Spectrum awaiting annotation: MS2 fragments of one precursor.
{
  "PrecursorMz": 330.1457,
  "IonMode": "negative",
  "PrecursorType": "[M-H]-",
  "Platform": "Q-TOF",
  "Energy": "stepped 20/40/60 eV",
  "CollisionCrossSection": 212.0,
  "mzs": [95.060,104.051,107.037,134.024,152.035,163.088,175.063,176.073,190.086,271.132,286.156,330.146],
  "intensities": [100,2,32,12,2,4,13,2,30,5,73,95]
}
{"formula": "C17H21N3O4", "smiles": "COc1cc(C(=O)O)ccc1NC(=O)CC(C)n1nc(C)cc1C"}
